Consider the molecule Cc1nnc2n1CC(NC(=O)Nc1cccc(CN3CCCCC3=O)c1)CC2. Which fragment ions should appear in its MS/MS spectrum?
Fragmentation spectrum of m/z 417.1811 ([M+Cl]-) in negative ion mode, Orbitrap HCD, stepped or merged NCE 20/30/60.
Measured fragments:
```
41.9982=7 <CNO->
44.9978=6
203.1187=100 <C12H15N2O->
381.2048=90 <C20H25N6O2->
417.1819=35
```
